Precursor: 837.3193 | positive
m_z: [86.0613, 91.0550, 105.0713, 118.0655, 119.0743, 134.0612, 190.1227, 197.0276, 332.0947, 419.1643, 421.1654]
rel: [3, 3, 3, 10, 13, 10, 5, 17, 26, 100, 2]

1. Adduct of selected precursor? [2M+H]+
2. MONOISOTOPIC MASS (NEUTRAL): 418.1562
3. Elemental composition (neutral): C21H26N2O5S
4. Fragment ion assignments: 197.0276 C9H9O3S+, 190.1227 C12H16NO+, 119.0743 C8H9N+, 118.0655 C8H8N+, 91.0550 C7H7+
5. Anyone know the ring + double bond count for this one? 10
6. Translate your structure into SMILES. O=S(=O)(NCc1ccc(CN2CCC(O)C2)cc1)c1cccc2c1OCCCO2
7. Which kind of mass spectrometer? Bruker timsTOF Pro 2
8. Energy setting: 60 eV
9. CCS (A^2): 280.1
